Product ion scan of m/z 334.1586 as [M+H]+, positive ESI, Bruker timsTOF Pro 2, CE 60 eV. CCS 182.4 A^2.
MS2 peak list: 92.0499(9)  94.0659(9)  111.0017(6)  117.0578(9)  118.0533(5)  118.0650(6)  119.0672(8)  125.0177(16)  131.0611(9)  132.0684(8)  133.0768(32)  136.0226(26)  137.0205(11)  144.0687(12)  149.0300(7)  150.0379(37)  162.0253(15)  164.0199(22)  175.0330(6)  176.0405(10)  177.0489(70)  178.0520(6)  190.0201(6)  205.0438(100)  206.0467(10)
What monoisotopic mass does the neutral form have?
333.1511
Which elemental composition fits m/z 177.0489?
C9H9N2S+
Q: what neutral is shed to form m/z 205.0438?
C7H15NO
Suggest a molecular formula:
C17H23N3O2S
Does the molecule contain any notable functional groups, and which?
amide; alcohol; thiazole
Substance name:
N-[2-(hydroxymethyl)-2-methylcyclopentyl]-2,5-dimethyl-1-(1,3-thiazol-2-yl)-1H-pyrrole-3-carboxamide
What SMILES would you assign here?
Cc1cc(C(=O)NC2CCCC2(C)CO)c(C)n1-c1nccs1
